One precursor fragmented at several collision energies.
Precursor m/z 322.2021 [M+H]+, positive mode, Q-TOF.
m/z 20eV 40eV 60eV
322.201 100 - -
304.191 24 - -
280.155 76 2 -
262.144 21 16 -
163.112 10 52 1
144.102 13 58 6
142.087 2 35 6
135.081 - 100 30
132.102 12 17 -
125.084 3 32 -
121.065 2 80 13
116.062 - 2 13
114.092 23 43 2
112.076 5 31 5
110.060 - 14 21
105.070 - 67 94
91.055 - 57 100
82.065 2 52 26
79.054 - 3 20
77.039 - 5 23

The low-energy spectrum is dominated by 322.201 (C18H28NO4+), the high-energy spectrum by 91.055 (C7H7+).
- Best-fit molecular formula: C18H27NO4
- Suggested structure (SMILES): COC1CC(CO)N(C(=O)COc2cc(C)ccc2C(C)C)C1
